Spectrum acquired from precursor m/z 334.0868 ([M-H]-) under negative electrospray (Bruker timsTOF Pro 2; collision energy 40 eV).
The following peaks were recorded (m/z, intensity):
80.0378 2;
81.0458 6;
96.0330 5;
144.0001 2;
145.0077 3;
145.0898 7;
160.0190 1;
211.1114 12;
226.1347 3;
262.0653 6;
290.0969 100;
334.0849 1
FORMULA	C15H17N3O4S
SMILES	Cn1cnc(S(=O)(=O)Nc2cc3c(cc2C(=O)O)CCCC3)c1
